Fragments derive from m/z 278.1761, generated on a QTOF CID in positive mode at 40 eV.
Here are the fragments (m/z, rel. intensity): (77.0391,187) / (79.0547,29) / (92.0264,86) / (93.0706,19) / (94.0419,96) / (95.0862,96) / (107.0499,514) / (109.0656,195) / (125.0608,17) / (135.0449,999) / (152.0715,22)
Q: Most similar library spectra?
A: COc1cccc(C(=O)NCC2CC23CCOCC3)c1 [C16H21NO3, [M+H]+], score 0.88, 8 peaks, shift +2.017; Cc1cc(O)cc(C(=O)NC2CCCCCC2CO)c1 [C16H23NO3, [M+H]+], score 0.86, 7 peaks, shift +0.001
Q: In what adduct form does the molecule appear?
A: [M+H]+
Q: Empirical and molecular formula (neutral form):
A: C16H23NO3
Q: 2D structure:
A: COCC1(CCNC(=O)c2cccc(OC)c2)CCC1
Q: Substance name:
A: 3-methoxy-N-{2-[1-(methoxymethyl)cyclobutyl]ethyl}benzamide
